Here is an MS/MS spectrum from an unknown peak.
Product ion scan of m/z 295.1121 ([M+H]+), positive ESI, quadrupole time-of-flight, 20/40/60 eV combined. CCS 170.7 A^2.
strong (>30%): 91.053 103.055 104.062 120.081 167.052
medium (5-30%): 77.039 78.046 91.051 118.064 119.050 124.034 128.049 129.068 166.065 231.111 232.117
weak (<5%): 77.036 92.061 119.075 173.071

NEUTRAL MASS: 294.1038
PRECURSOR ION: C14H19N2O3S+
DIAGNOSTIC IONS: 91.053 = benzyl/tropylium; 77.039 = phenyl
FORMULA: C14H18N2O3S
GROUPS: amide; benzene ring
SMILES: CS(=O)CC(NC(=O)C(=O)NC1CC1)c1ccccc1
